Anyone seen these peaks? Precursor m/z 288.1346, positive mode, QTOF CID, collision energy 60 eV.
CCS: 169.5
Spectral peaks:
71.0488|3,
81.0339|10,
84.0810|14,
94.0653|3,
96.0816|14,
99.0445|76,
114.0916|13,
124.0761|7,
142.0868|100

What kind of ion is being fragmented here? [M+H]+
Exact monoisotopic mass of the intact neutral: 287.1270
Elemental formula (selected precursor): C15H18N3O3+
Determine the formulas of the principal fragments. 142.0868 C7H12NO2+, 99.0445 C5H7O2+, 96.0816 C6H10N+
m/z 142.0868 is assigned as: C7H12NO2+
Mass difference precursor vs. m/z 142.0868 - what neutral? C8H6N2O
Are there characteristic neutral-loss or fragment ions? 84.0810 = tetrahydropyridinium (piperidine type)
Predicted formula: C15H17N3O3
Degree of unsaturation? 9
functional_groups: carboxylic acid, tertiary amine, benzene ring, piperidine
Identify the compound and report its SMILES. O=C(O)C1CCCN(Cc2nc(-c3ccccc3)no2)C1
